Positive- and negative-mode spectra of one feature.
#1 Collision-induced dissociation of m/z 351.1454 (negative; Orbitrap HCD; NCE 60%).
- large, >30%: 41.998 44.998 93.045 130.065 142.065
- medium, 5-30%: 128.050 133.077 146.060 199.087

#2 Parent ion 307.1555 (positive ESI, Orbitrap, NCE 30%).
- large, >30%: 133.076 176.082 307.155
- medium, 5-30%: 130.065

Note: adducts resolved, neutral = 306.1472 from 351.1454 as [M+HCOO]-, 306.1482 from 307.1555 as [M+H]+.
formula	C18H18N4O
fragments	from the [M+H]+ precursor, 176.082 C9H10N3O+; 133.076 C8H9N2+; 130.065 C9H8N+
smiles	O=C(Cc1c[nH]c2ccccc12)NC1CN(c2ccccn2)C1
